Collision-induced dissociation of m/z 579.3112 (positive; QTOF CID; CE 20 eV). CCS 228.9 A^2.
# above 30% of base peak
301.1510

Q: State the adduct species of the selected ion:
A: [2M+Na]+
Q: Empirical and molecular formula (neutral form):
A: C13H21F3N2O
